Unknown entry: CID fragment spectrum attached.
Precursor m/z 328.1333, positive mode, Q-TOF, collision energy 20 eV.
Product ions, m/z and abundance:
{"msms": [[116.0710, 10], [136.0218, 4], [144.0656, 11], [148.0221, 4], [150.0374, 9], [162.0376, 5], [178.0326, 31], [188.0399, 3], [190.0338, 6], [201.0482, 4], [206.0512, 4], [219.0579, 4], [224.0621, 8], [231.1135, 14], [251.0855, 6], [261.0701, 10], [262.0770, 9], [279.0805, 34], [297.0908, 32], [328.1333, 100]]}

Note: [M+H]+ assumed; M = 328.1333 - 1.0073 = 327.1260 Da.
Entry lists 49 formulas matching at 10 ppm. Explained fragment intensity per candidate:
C13H19FN5O2P 0.0 ppm, 59%
C14H21N3O4S +2.3 ppm, 89%
C9H22ClN7O2S +4.9 ppm, 59%
m/z 150.0374 unexplained by C13H19FN5O2P; explained by C14H21N3O4S as C8H8NS+.
Most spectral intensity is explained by C14H21N3O4S; it sits at +2.3 ppm with RDBE 6.
Product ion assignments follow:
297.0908 C13H17N2O4S+, loss of methylamine (CH5N)
279.0805 C13H15N2O3S+, loss of CH7NO
262.0770 C13H14N2O2S+, loss of CH8NO2
261.0701 C13H13N2O2S+, loss of CH9NO2
231.1135 C13H15N2O2+, loss of CH7NO2S
224.0621 C10H12N2O2S+, loss of C4H10NO2
178.0326 C9H8NOS+, loss of C5H14N2O3
150.0374 C8H8NS+, loss of C6H14N2O4
116.0710 C5H10NO2+, loss of C9H12N2O2S
Each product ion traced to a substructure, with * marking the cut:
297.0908 *S(=O)(=O)c1ccccc1N1CCN(CC(=O)OC)CC1
231.1135 *c1ccccc1N1CCN(CC(=O)OC)CC1
224.0621 *N1CCN(c2ccccc2S(*)(=O)=O)CC1
Note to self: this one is CNS(=O)(=O)c1ccccc1N1CCN(CC(=O)OC)CC1, C14H21N3O4S.
